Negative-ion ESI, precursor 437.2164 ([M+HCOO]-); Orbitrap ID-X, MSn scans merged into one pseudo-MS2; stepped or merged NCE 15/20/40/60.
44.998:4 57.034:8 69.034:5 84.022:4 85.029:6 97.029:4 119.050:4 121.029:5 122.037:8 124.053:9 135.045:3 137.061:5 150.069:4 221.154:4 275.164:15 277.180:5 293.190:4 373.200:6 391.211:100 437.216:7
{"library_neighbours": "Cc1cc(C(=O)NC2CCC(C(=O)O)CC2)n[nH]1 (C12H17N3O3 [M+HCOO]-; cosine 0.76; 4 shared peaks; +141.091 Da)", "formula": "C22H32O6", "precursor_ion": "C23H33O8-", "neutral_losses": "CH2O2 (formic acid from the adduct) to 391.211", "smiles": "C=C1C(O)C(O)C2(CC3C(C)=CCC4C(C)(C(=O)O)CCCC34C)OC2C1O", "name": "Epoxyphomalin C"}
